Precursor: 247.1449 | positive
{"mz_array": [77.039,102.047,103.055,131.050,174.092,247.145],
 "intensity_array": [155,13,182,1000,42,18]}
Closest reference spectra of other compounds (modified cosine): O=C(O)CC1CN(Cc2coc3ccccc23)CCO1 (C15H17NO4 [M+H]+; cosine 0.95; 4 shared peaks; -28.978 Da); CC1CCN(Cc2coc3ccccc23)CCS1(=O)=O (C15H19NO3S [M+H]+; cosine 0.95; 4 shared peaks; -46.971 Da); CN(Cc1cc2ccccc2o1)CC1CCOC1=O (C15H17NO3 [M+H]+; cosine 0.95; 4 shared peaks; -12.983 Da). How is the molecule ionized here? [M+H]+. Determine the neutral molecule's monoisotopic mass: 246.1368. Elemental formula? C14H18N2O2. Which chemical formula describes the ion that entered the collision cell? C14H19N2O2+. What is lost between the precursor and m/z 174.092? C3H7NO. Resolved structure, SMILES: CNC(=O)CC(C)NCc1coc2ccccc12. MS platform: Bruker timsTOF Pro 2. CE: stepped 20/40/60 eV.
